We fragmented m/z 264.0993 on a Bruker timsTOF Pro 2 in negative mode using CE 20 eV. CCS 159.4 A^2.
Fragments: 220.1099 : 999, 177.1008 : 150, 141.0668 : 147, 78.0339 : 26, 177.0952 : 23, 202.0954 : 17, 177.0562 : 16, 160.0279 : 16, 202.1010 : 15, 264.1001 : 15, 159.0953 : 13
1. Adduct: [M-H]-
2. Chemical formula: C12H15N3O4
3. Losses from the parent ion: CO2 (carbon dioxide) to 220.1099
4. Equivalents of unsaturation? 7
5. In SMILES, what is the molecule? CC(C)C(NC(=O)c1cccc(C(=O)O)n1)C(N)=O
6. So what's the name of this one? 6-[(1-carbamoyl-2-methylpropyl)carbamoyl]pyridine-2-carboxylic acid
